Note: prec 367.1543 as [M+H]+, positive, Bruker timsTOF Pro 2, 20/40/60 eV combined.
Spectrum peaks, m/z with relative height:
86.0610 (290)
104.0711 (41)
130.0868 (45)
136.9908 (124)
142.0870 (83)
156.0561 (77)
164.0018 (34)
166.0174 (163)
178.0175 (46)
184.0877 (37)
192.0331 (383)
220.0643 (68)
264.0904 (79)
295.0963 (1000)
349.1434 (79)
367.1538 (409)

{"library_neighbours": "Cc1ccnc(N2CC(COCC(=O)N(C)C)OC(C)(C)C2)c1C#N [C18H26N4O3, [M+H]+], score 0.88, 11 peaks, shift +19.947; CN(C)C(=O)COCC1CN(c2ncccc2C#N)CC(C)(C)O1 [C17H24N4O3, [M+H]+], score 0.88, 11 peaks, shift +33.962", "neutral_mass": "366.1459", "formula": "C17H23ClN4O3", "name": "2-{[4-(3-chloro-5-cyanopyridin-2-yl)-6,6-dimethylmorpholin-2-yl]methoxy}-N,N-dimethylacetamide", "smiles": "CN(C)C(=O)COCC1CN(c2ncc(C#N)cc2Cl)CC(C)(C)O1"}
